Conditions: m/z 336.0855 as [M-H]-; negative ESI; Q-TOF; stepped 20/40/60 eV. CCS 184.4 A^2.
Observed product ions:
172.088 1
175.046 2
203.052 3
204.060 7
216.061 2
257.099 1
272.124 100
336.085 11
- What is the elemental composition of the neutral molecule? C15H19N3O2S2
- Annotation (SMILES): CCc1ccc(-c2nnc(SCC3(C)CS(=O)(=O)C3)[nH]2)cc1
